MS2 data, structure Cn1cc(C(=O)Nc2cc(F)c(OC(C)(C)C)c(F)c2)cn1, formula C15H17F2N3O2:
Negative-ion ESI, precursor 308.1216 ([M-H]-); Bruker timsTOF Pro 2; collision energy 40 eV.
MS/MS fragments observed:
122.0054, int 3; 143.0189, int 100 [C6H3F2NO-]; 170.0059, int 27 [C7H2F2NO2-]; 207.0380, int 16 [C10H5F2N2O-]; 230.0366, int 5 [C11H5FN3O2-]; 235.0203, int 4; 250.0442, int 48 [C11H6F2N3O2-]; 251.0516, int 33 [C11H7F2N3O2-]
